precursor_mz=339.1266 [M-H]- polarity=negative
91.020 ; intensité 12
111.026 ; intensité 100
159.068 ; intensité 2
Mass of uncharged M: 340.1336
Which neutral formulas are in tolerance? C12H22ClF5N2O (-0.6 ppm), C18H17FN4O2 (+0.9 ppm), C15H23F3O3S (+5.5 ppm), C13H20N6O3S (+6.2 ppm), C14H13FN10 (+8.8 ppm); 59 CHNOPSFCl formulas within 10 ppm
So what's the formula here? C18H17FN4O2
Top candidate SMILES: CCn1cnnc1-c1ccccc1NC(=O)COc1ccccc1F
Instrument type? Bruker timsTOF Pro 2
Energy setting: 60 eV
Collision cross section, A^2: 175.2
